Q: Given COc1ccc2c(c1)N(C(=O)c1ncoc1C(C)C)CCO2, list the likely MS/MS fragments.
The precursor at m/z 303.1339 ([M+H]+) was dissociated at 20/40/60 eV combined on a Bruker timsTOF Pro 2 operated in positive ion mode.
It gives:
{"mz": [82.0652, 96.0083, 110.0604, 138.0555, 192.0658, 303.1340],
 "i": [7, 2, 4, 100, 3, 14],
 "ann": ["C5H8N+", "C4H2NO2+", "C6H8NO+", "C7H8NO2+", "C10H10NO3+", "C16H19N2O4+"]}
